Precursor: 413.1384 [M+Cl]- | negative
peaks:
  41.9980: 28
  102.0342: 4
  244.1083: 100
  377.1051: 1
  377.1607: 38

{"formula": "C21H22N4O3", "rdbe": "13", "smiles": "CCOc1ncc(C)c2c1C(c1ccc(C#N)cc1OC)C(C(N)=O)=C(C)N2", "name": "Finerenone", "instrument": "Orbitrap ID-X", "collision_energy": "stepped or merged NCE 15/20/60"}
